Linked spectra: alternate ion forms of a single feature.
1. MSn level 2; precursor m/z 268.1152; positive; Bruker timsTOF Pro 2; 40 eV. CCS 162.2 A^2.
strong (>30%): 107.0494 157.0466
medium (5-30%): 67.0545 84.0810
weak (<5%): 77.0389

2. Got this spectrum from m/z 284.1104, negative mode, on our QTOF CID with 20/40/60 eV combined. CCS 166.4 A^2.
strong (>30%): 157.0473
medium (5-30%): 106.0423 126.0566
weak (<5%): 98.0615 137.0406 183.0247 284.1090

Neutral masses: 285.1185 from 268.1152 as [M+H-H2O]+, 285.1177 from 284.1104 as [M-H]-.
Formula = C14H17F2NO3
Fragments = from the [M+H-H2O]+ precursor, 157.0466 C8H7F2O+, 107.0494 C7H7O+, 84.0810 C5H10N+, 67.0545 C5H7+
Smiles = O=C(Cc1ccc(OC(F)F)cc1)NCC1(O)CCC1
Name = 2-[4-(difluoromethoxy)phenyl]-N-[(1-hydroxycyclobutyl)methyl]acetamide
